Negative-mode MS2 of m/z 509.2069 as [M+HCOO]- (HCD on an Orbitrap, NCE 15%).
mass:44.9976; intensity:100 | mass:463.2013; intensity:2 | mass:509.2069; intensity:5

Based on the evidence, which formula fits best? C22H32N4O5S. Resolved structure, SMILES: COc1ccc(CCNC(=O)C2CCN(S(=O)(=O)c3cn(C(C)C)cn3)CC2)cc1OC. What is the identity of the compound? N-[2-(3,4-DIMETHOXYPHENYL)ETHYL]-1-{[1-(PROPAN-2-YL)-1H-IMIDAZOL-4-YL]SULFONYL}PIPERIDINE-4-CARBOXAMIDE.
